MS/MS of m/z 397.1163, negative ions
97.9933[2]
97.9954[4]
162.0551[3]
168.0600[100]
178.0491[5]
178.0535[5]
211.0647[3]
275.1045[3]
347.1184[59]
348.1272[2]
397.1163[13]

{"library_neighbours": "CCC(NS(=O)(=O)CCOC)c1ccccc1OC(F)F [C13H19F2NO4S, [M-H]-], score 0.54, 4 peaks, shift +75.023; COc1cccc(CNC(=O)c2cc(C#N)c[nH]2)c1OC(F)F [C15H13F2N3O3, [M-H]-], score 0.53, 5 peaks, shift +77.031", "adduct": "[M-H]-", "formula": "C17H20F2N4O3S", "precursor_ion": "C17H19F2N4O3S-", "smiles": "COc1ccc(CNC(=O)N2CCN(c3nccs3)CC2)c(OC(F)F)c1", "instrument": "Bruker timsTOF Pro 2", "collision_energy": "20 eV", "ccs": "193.3"}
